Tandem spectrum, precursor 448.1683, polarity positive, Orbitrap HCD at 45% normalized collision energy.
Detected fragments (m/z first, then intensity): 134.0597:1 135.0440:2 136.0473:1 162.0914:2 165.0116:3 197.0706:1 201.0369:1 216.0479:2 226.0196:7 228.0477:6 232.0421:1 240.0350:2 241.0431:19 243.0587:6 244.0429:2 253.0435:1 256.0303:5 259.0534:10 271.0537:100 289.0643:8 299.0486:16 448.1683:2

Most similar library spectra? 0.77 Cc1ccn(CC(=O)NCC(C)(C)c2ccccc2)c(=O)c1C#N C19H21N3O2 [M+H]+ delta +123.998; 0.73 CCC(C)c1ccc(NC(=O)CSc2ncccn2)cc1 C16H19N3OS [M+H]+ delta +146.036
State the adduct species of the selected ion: [M+H]+
Neutral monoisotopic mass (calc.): 447.1617
Possible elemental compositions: C25H25N3O3S (-1.4 ppm), C10H23F6N9O2S (+2.4 ppm), C17H23F6N3O4 (+3.9 ppm), C23H24F3N3OS (+4.0 ppm); 105 CHNOPSFCl formulas within 5 ppm
Assigned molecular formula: C25H25N3O3S
What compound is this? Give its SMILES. c1(-c2ccc(OC)cc2)csc2ncn(CC(=O)Nc3c(CC)cccc3CC)c(=O)c12
